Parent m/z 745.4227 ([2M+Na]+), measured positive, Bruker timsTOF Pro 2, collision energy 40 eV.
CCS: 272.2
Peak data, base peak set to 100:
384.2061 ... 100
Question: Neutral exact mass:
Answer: 361.2166
Question: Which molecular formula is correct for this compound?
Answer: C20H28FN3O2
Question: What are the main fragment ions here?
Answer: 384.2061 C20H28FN3NaO2+
